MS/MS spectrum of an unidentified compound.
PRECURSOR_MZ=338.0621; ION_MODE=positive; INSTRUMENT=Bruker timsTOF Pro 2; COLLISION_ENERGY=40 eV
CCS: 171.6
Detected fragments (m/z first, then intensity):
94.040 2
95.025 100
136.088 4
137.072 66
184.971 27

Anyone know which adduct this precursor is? [M+H]+
Determine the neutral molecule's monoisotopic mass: 337.0538
Identify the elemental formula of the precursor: C13H17BrN5O+
Which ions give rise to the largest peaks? 184.971 C6H6BrN2+, 137.072 C7H9N2O+, 136.088 C7H10N3+, 95.025 C4H3N2O+
Suggest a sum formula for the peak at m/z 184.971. C6H6BrN2+
Identify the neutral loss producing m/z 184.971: C7H11N3O
Molecular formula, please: C13H16BrN5O
Calculate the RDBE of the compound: 8
Anyone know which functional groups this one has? amide, pyrazole, pyrimidine, aryl bromide
Canonical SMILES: CC(NC(=O)c1ccn(C(C)C)n1)c1ncc(Br)cn1
